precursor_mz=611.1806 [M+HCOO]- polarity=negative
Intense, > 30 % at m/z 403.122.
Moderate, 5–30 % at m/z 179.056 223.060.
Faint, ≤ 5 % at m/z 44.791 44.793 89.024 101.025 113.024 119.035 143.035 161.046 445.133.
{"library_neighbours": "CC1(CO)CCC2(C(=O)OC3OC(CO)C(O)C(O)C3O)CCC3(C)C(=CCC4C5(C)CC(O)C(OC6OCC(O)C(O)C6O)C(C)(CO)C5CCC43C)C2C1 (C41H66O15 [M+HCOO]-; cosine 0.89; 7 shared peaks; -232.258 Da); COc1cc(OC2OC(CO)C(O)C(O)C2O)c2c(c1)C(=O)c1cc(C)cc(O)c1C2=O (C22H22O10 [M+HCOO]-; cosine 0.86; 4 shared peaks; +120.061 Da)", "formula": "C23H34O16", "fragments": "403.122 C17H23O11-, 223.060 C11H11O5-, 179.056 C6H11O6-", "name": "Methyl glucooleoside", "smiles": "CC=C1C(OC2OC(CO)C(O)C(O)C2O)OC=C(C(=O)OC)C1CC(=O)OC1OC(CO)C(O)C(O)C1O", "main_genus": "Syringa", "instrument": "Orbitrap ID-X", "collision_energy": "NCE 15"}
